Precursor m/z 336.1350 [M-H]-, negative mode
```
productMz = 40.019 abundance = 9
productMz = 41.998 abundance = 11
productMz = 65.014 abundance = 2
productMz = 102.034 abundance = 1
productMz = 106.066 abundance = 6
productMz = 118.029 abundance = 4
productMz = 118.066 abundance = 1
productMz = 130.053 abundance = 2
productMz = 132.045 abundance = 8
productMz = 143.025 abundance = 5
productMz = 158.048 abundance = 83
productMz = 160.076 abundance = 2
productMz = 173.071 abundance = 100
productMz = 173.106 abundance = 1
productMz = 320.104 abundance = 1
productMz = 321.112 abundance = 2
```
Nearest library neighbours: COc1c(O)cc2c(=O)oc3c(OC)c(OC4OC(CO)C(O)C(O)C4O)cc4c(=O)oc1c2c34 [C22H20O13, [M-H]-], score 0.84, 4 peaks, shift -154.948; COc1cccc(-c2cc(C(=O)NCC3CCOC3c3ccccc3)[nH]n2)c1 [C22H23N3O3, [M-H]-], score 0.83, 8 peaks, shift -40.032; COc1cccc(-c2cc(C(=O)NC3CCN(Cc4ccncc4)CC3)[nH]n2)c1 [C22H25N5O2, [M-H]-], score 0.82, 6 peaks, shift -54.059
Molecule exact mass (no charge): 337.1426
What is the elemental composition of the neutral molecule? C19H19N3O3
Which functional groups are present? amide, alcohol, methoxy, benzene ring, pyrazole
Suggested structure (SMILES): COc1cccc(-c2cc(C(=O)Nc3cc(CO)ccc3C)[nH]n2)c1
Which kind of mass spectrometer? Orbitrap ID-X
Which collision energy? NCE 45%
